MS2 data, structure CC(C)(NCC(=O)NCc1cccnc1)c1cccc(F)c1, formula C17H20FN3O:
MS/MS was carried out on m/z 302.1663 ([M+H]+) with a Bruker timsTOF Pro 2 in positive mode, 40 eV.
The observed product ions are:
	92.050, 40
	93.058, 11
	107.061, 26
	109.046, 100
	109.077, 53
	121.077, 13
	137.077, 62
	166.098, 28
